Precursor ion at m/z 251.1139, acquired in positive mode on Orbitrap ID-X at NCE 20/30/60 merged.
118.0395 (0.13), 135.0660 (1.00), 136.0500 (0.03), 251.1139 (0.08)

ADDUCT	[M+H]+
FORMULA	C11H14N4O3
SMILES	C1C(O)C(CO)OC1n1ccc2c(N)ncnc21
NAME	2'-Deoxytubercidin
